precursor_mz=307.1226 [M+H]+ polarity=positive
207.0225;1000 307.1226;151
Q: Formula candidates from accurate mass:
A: C14H18N4O2S (+0.9 ppm), C9H21F3N4S2 (-2.1 ppm), C19H15FN2O (-5.0 ppm); 20 CHNOPSFCl formulas within 5 ppm
Q: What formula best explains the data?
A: C14H18N4O2S
Q: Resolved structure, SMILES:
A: Cc1c(C(=O)N2CCN(C)CC2)sc2ncn(C)c(=O)c12
Q: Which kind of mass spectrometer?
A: Orbitrap ID-X
Q: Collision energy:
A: 20% (normalized)
